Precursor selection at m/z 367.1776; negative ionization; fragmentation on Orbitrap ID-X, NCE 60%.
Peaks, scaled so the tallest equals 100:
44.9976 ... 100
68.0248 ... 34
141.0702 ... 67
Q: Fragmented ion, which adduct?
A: [M+HCOO]-
Q: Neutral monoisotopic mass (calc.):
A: 322.1794
Q: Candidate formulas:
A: C19H22N4O (+0.1 ppm), C11H23F5N4O (+0.6 ppm), C15H27FO6 (+0.7 ppm), C11H26N6O3S (+2.1 ppm); 13 CHNOPSFCl formulas within 5 ppm
Q: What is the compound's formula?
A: C19H22N4O
Q: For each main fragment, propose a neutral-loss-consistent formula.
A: 68.0248 C2H2N3-
Q: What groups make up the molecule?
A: amide; benzene ring
Q: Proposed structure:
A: CC(C)C(Cn1ccnn1)NC(=O)Cc1cccc2ccccc12
